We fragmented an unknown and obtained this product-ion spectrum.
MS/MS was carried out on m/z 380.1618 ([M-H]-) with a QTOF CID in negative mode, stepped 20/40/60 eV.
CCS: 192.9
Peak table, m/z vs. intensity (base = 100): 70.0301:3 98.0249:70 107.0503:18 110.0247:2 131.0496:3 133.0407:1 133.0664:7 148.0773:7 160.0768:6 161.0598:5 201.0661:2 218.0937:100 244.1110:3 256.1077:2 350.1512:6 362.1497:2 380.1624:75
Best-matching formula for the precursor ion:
C21H22N3O4-
Which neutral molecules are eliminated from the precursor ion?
CH2O (formaldehyde) to 350.1512
Elemental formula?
C21H23N3O4
Rings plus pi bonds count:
12
What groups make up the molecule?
amide; lactam; alcohol; benzene ring; pyridine
So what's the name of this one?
N-[3-(hydroxymethyl)-3,4-dihydro-2H-1-benzopyran-3-yl]-5-oxo-1-[(pyridin-2-yl)methyl]pyrrolidine-3-carboxamide
Proposed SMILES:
C(c1ccccn1)N1CC(C(=O)NC2(CO)COc3ccccc3C2)CC1=O
